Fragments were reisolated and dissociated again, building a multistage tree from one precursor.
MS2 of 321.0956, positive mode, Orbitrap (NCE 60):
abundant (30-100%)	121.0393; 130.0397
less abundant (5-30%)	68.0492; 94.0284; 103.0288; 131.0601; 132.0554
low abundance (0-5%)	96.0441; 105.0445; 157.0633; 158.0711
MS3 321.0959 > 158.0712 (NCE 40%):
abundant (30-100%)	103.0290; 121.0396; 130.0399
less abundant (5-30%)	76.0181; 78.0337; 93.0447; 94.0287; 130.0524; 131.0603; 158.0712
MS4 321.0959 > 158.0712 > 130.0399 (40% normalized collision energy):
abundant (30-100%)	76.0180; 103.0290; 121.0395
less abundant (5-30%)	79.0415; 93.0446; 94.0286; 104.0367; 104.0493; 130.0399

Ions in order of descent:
C15H12F3N4O+ -(C6H4F3NO)-> C9H8N3+ -(C2H4)-> C7H4N3+
Which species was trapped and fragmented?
[M+H]+
Suggest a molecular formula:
C15H11F3N4O
SMILES:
N#Cc1ncccc1N1CC(Oc2ccnc(C(F)(F)F)c2)C1
